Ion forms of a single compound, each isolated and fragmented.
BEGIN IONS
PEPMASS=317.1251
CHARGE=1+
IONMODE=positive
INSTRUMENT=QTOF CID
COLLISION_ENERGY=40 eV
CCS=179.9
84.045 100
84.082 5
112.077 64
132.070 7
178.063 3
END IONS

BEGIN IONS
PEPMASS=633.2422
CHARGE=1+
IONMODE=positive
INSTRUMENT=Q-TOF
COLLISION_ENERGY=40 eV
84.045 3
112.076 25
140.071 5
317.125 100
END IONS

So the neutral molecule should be 316.1178 from 317.1251 as [M+H]+; 316.1175 from 633.2422 as [2M+H]+.
So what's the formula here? C15H16N4O4
Major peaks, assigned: from the [M+H]+ precursor, 132.070 C8H8N2+; 112.077 C6H10NO+; 84.082 C5H10N+; 84.045 C4H6NO+
Which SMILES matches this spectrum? CCN1CC(c2nc(-c3cc([N+](=O)[O-])ccc3C)no2)CC1=O
Assigned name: 1-ethyl-4-[3-(2-methyl-5-nitrophenyl)-1,2,4-oxadiazol-5-yl]pyrrolidin-2-one
